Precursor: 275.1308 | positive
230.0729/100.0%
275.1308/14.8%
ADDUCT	[M+H]+
CANDIDATE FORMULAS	C16H19ClN2 (-0.6 ppm), C14H15FN4O (+1.9 ppm), C10H20F2O6 (+2.7 ppm), C12H20FN2O2P (-4.1 ppm); 9 CHNOPSFCl formulas within 5 ppm
FORMULA	C16H19ClN2
CLASS	Pyridines and derivatives / Pheniramines
NAME	Dexchlorpheniramine
SMILES	CN(C)CCC(c1ccc(Cl)cc1)c1ccccn1
INSTRUMENT	Orbitrap ID-X
COLLISION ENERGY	NCE 15%
